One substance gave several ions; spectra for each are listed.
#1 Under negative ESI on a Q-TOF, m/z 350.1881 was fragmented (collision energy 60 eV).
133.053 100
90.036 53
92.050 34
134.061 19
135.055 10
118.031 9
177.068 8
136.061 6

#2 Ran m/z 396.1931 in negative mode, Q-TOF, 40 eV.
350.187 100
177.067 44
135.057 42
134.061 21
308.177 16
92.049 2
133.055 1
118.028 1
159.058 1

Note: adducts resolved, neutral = 351.1954 from 350.1881 as [M-H]-; 351.1949 from 396.1931 as [M+HCOO]-.
Formula	C21H25N3O2
Fragments	from the [M+HCOO]- precursor, 350.187 C21H24N3O2-, 308.177 C19H22N3O-, 177.067 C9H9N2O2-, 135.057 C7H7N2O-, 134.061 C8H8NO-
Smiles	CC(=O)Nc1cccc(C(=O)NCc2ccccc2CN2CCCC2)c1
Name	3-acetamido-N-({2-[(pyrrolidin-1-yl)methyl]phenyl}methyl)benzamide
